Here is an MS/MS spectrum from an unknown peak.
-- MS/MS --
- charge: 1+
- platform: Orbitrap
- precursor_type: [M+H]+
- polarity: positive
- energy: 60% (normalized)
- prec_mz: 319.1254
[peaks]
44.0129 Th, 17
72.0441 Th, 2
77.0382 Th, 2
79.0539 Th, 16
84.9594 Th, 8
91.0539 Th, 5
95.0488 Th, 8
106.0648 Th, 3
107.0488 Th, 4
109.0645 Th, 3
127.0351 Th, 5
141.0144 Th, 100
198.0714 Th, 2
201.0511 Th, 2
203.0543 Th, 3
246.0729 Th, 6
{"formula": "C17H16F2N2O2", "smiles": "CCNC(=O)c1ccc(C)c(NC(=O)c2cccc(F)c2F)c1"}
